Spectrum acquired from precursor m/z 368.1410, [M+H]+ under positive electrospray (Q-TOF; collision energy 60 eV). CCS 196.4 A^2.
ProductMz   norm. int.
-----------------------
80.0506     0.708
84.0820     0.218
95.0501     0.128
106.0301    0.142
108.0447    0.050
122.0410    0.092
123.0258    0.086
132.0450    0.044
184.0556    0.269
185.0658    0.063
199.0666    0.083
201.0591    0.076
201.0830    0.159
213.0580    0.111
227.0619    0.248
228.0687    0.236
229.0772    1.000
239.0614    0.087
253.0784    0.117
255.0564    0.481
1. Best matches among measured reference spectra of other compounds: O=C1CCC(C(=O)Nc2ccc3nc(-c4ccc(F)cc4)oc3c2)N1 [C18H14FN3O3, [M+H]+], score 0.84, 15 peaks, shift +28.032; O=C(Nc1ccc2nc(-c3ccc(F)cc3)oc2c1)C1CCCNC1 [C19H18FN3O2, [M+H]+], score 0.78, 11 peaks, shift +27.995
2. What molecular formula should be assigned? C20H18FN3O3
3. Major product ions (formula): 255.0564 C14H8FN2O2+; 229.0772 C13H10FN2O+; 227.0619 C13H8FN2O+; 184.0556 C12H7FN+; 84.0820 C5H10N+
4. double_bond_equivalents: 13
5. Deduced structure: O=C(Nc1ccc2nc(-c3ccc(F)cc3)oc2c1)C1CCCCC(=O)N1
